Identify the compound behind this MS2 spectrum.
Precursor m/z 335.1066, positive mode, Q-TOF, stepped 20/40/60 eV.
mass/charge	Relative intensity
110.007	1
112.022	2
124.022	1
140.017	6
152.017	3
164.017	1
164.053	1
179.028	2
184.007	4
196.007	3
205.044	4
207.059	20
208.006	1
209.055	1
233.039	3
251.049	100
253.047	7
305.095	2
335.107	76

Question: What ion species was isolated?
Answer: [M+H]+
Question: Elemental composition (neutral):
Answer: C16H18N2O4S
Question: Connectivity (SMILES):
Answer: Cc1c(C(=O)OCC2(C)COC2)sc2nc3n(c(=O)c12)CCC3
